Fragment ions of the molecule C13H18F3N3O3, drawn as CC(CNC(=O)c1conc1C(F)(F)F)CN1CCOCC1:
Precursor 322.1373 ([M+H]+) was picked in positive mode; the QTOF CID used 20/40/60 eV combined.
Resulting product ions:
68.995 12 CF3+
72.081 4 C4H10N+
115.995 4 C4F2NO+
136.001 5 C4HF3NO+
161.016 2 C5H3F2N2O2+
163.996 100 C5HF3NO2+
181.022 3 C5H4F3N2O2+
193.022 16 C6H4F3N2O2+
235.069 47 C9H10F3N2O2+
322.138 95 C13H19F3N3O3+
Ion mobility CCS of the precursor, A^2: 165.3
